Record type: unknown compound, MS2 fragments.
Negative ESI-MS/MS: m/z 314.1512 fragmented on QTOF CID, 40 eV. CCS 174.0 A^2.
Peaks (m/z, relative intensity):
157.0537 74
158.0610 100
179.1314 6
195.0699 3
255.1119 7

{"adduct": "[M-H]-", "formula": "C17H21N3O3", "smiles": "NC(=O)CC1(O)CCCN(Cc2cc3ccccc3[nH]c2=O)C1"}
